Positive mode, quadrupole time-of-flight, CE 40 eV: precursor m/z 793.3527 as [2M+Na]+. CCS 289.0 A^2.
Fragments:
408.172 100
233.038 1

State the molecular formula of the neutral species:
C21H27N3O2S
Can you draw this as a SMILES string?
C1CC(c2cnc(NC(=O)N3CC(C)(C)CC3c3ccccc3)s2)CCO1
